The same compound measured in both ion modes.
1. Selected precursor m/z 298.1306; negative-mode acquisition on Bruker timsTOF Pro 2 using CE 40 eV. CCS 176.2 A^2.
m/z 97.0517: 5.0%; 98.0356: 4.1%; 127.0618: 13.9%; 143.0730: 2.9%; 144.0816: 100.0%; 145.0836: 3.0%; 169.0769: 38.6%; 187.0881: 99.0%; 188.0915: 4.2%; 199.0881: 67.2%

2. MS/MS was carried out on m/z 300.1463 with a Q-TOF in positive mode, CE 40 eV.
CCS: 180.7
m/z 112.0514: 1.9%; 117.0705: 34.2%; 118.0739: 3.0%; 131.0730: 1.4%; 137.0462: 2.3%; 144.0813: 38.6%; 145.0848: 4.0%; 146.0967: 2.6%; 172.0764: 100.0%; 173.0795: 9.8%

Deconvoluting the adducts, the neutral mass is 299.1379 from 298.1306 as [M-H]-; 299.1390 from 300.1463 as [M+H]+.
Question: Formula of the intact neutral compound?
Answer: C15H17N5O2
Question: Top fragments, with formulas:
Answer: from the [M-H]- precursor, 199.0881 C12H11N2O-, 187.0881 C11H11N2O-, 169.0769 C11H9N2-, 144.0816 C10H10N-, 127.0618 C4H7N4O-
Question: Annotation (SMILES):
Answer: Cc1ccc2[nH]c(C(=O)NCc3nnc(CO)[nH]3)cc2c1C
